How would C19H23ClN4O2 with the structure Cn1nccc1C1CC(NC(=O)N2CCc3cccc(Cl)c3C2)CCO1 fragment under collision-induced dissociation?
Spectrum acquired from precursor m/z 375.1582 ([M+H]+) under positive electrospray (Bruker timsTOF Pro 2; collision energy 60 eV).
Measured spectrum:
>30% | 159.069, 176.027 [C10H7ClN+], 194.037 [C10H9ClNO+]
5-30% | 83.061 [C4H7N2+], 94.066 [C6H8N+], 95.062 [C5H7N2+], 109.077 [C6H9N2+], 115.055 [C9H7+], 116.063 [C9H8+], 121.077 [C7H9N2+], 132.066, 135.093 [C8H11N2+], 140.051 [C10H6N+], 141.058 [C10H7N+], 151.032 [C9H8Cl+], 208.109 [C10H14N3O2+]
